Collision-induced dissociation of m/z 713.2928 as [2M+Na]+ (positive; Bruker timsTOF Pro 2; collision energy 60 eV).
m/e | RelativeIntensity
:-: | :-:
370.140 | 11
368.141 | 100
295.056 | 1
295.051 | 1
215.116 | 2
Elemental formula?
C18H23N3O2S
Detected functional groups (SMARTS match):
amide, benzene ring, thiazole
Inferred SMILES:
CCc1nc(CC(=O)Nc2ccccc2C(=O)NC(C)CC)cs1
